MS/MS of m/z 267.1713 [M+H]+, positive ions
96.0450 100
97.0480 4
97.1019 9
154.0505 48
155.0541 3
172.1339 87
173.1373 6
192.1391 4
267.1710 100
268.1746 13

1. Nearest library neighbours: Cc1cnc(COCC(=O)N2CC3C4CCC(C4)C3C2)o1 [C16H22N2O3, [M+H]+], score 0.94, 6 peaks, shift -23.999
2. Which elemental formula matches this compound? C14H22N2O3
3. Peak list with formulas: 172.1339 C9H18NO2+; 154.0505 C7H8NO3+; 97.1019 C7H13+; 96.0450 C5H6NO+
4. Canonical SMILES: c1nc(COCC(=O)N2C(C)CCC2(C)C)oc1C
5. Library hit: 2-[(5-methyl-1,3-oxazol-2-yl)methoxy]-1-(2,2,5-trimethylpyrrolidin-1-yl)ethan-1-one
6. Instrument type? Bruker timsTOF Pro 2
7. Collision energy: 20 eV
